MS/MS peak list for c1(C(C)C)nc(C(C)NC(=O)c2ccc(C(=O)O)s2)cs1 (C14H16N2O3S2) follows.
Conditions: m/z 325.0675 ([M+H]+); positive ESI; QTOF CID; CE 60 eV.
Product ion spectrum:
85.0106(231), 112.0220(83), 138.0376(1000), 139.0453(875), 140.0339(52), 141.0407(46), 154.0690(260)
CCS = 176.4
